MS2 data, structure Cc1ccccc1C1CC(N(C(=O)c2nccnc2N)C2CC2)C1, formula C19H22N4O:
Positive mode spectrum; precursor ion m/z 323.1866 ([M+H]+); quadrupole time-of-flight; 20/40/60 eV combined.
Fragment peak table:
mass:
91.055 105.070 115.055 117.070 129.070 130.078 145.102 323.187
Int.:
0.19 0.57 0.25 0.29 0.25 0.42 1.00 0.84
ann:
[C7H7+] [C8H9+] [C9H7+] [C9H9+] [C10H9+] [C10H10+] [C11H13+] [C19H23N4O+]
CCS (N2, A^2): 189.0
